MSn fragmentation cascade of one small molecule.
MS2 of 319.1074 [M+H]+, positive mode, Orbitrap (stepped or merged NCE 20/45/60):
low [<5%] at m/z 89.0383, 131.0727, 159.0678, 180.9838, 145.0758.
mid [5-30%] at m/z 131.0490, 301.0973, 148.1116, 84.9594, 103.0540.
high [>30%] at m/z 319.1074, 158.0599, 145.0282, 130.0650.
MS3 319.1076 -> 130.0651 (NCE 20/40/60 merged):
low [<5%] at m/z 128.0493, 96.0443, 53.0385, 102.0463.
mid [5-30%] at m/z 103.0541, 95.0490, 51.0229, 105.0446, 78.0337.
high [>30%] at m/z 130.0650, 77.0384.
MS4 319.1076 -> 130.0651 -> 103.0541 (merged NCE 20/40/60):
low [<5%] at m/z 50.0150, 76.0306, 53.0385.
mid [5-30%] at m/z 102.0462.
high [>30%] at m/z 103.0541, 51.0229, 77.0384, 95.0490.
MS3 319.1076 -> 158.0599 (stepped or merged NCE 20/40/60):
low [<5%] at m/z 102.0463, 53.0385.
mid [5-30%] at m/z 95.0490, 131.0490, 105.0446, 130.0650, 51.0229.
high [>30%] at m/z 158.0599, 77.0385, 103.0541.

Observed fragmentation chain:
C19H15N2O3+ -(C10H7NO3)-> C9H8N+ -(CHN)-> C8H7+
C19H15N2O3+ -(C9H7NO2)-> C10H8NO+
What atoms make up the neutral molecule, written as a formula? C19H14N2O3. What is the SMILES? c1nc(-c2ccco2)ccc1CNC(=O)c1cc2ccccc2o1.
